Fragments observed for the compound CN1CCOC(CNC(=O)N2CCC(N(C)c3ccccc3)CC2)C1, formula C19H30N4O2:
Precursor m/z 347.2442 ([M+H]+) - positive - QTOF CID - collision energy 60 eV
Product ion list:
70.066 12
72.082 15
82.029 3
84.081 12
86.097 4
88.076 23
91.055 4
92.062 4
96.081 4
108.081 4
112.076 100
114.092 25
118.065 4
131.074 6
132.081 33
146.097 13
157.098 74
189.102 17
